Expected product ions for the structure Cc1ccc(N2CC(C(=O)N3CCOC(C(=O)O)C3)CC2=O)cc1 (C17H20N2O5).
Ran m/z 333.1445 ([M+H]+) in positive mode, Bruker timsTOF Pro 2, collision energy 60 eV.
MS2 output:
large (over 30%)	91.055, 120.081
medium (5 to 30%)	93.070
small (up to 5%)	77.039, 118.065
